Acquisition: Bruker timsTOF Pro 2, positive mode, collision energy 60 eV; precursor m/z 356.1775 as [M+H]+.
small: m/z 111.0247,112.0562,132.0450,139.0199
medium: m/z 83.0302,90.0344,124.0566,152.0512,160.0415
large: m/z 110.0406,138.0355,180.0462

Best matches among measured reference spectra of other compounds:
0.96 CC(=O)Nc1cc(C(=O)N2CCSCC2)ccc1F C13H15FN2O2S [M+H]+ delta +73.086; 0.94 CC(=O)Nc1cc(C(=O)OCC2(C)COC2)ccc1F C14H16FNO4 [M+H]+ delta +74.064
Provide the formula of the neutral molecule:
C20H22FN3O2
Molecular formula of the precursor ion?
C20H23FN3O2+
What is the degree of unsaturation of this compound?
11
Candidate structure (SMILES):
CC(=O)Nc1cc(C(=O)NCC(C)N2CCc3ccccc32)ccc1F
Proper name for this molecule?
N-[2-(2,3-dihydro-1H-indol-1-yl)propyl]-3-acetamido-4-fluorobenzamide
